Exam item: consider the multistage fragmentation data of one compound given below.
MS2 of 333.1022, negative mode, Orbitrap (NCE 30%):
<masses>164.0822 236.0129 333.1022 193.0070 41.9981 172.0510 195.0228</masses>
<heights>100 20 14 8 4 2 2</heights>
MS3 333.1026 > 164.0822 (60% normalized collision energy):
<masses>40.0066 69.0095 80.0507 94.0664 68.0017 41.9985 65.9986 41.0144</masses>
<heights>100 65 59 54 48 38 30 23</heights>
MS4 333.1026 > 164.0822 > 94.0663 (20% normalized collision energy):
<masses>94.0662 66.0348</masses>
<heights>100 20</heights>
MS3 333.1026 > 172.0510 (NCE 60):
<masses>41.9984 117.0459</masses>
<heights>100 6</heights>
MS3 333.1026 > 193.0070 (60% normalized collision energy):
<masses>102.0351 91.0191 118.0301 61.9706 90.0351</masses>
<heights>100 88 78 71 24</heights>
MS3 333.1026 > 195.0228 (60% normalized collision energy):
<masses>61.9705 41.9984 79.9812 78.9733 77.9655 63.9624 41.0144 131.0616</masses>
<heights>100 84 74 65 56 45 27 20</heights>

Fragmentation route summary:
C15H17N4O3S- -(C7H7NO2S)-> C8H10N3O- -(C2H2N2O)-> C6H8N-
C15H17N4O3S- -(C7H12N2O)-> C8H5N2O2S-
C15H17N4O3S- -(C7H10N2O)-> C8H7N2O2S-
Q: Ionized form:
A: [M-H]-
Q: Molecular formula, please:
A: C15H18N4O3S
Q: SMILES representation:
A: CCC(C#N)(CC)c1nc(Cc2cccc(S(N)(=O)=O)c2)no1
